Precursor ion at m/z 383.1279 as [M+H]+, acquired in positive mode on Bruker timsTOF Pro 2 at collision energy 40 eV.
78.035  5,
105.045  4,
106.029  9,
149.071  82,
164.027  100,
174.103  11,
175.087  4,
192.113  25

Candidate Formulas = C11H21ClFN8O2P (+2.2 ppm), C20H19ClN4O2 (+2.5 ppm), C10H26Cl2FN6O2P (-2.5 ppm); 147 CHNOPSFCl formulas within 10 ppm
Formula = C20H19ClN4O2
Groups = amide; benzene ring; pyridine; indole; piperazine; aryl chloride
Smiles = O=C(Cc1c[nH]c2cccc(Cl)c12)N1CCN(C(=O)c2ccccn2)CC1
